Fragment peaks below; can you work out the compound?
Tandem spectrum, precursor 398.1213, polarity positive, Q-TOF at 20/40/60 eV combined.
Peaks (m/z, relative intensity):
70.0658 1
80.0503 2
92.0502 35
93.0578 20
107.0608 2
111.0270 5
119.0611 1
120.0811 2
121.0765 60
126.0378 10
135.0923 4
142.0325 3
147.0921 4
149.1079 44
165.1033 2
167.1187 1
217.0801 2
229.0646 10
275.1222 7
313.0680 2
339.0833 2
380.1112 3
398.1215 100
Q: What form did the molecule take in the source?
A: [M+H]+
Q: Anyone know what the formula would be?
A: C17H23N3O4S2
Q: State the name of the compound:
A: N-(1-{5-[(3-hydroxypropyl)[(pyridin-2-yl)methyl]sulfamoyl]thiophen-2-yl}ethyl)acetamide
Q: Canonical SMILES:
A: s1c(C(C)NC(C)=O)ccc1S(=O)(=O)N(CCCO)Cc1ccccn1
